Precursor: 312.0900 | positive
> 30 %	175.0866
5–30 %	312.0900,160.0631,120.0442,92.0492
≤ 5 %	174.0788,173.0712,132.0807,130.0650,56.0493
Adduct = [M+H]+
Formula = C17H14ClN3O
Fragments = 175.0866 C10H11N2O+
Smiles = CCc1nc2ccccc2c(=O)n1N=Cc1ccc(Cl)cc1
Name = 3-[(4-chlorobenzylidene)amino]-2-ethyl-4(3H)-quinazolinone
Instrument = Orbitrap ID-X
Collision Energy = NCE 20/30/60 merged
